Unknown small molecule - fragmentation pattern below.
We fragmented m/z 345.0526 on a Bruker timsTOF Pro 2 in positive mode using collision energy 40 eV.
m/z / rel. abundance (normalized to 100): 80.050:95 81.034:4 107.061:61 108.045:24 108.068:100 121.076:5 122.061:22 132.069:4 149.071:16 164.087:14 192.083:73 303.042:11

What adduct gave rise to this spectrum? [M+H]+. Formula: C14H11F3N2O3S. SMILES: N(C(C)=O)c1cccc(NS(=O)(=O)c2ccc(F)c(F)c2F)c1.
